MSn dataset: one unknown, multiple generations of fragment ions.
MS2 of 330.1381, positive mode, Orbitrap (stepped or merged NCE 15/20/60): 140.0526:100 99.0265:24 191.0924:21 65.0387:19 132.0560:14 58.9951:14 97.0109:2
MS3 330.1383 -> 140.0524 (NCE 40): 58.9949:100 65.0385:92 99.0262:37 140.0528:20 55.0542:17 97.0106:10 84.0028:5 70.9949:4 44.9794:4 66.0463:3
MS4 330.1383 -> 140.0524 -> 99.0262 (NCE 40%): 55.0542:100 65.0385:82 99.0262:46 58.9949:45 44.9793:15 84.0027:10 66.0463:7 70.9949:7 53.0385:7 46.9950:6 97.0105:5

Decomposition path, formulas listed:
C16H20N5OS+ -(C9H10N4O)-> C7H10NS+ -(C2H3N)-> C5H7S+
What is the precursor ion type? [M+H]+. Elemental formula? C16H19N5OS. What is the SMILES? Cc1nc(C)c(C(C)N(C)C(=O)Cn2ncc3cccnc32)s1.
